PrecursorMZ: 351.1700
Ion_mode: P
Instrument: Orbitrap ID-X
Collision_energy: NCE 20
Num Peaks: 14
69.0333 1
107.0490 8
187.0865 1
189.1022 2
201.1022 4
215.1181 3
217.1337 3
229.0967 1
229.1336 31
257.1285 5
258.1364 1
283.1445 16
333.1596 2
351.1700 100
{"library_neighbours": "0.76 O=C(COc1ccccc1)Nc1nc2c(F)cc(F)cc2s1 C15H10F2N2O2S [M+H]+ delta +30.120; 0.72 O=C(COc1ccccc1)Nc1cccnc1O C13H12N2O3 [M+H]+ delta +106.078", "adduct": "[M+H]+", "formula": "C21H22N2O3", "fragments": "283.1445 C17H19N2O2+, 229.1336 C14H17N2O+, 107.0490 C7H7O+", "rdbe": "12", "smiles": "O=C(C1CC1)N1CCCc2ccc(NC(=O)COc3ccccc3)cc21"}
